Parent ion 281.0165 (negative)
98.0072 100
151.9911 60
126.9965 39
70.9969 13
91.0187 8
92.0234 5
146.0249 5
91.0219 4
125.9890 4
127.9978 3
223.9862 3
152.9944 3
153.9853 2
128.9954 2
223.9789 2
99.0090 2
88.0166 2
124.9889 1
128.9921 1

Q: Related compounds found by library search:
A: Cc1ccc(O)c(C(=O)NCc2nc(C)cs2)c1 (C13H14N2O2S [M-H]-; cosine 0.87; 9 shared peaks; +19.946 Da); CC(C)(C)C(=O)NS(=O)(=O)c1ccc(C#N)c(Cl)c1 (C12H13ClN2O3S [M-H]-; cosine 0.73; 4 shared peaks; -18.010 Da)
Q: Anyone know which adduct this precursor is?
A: [M-H]-
Q: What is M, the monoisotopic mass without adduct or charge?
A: 282.0230
Q: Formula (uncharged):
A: C12H11ClN2O2S
Q: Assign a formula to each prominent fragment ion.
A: 151.9911 C7H3ClNO-; 98.0072 C4H4NS-; 91.0187 C6H3O-
Q: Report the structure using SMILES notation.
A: Cc1csc(CNC(=O)c2cc(Cl)ccc2O)n1
Q: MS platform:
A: Bruker timsTOF Pro 2
Q: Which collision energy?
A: 60 eV
Q: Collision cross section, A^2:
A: 163.8
